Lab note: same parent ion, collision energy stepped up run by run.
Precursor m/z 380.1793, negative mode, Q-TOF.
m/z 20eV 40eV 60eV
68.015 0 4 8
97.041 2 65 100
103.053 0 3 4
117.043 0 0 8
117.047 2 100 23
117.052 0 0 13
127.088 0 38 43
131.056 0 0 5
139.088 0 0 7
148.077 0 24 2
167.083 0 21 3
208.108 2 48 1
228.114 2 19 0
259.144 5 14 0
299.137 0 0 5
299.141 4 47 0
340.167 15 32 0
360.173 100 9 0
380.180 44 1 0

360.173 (C19H23FN3O3-) is most intense at low collision energy but is overtaken by 97.041 (C4H5N2O-) at high collision energy.
- How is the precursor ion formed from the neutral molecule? [M-H]-
- Fragment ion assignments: 360.173 C19H23FN3O3-, 340.167 C19H22N3O3-, 259.144 C15H19N2O2-, 208.108 C10H14N3O2-, 167.083 C8H11N2O2-, 148.077 C9H10NO-, 127.088 C6H11N2O-, 117.047 C4H6FN2O-
- Composition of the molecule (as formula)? C19H25F2N3O3
- Report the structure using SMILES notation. O=C(CNC(=O)C1CCN(C(=O)CCc2ccccc2)CC1)NCC(F)F
